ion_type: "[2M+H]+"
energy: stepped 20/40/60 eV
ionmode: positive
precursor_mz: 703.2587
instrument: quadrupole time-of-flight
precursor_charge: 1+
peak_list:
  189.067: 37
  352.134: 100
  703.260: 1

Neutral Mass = 351.1253
Formula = C16H21N3O4S
Fragments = 189.067 C10H9N2O2+
Smiles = CN(C)c1nc2cc(C(=O)NCC3CCCS(=O)(=O)C3)ccc2o1
Name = 2-(dimethylamino)-N-[(1,1-dioxo-1lambda6-thian-3-yl)methyl]-1,3-benzoxazole-5-carboxamide
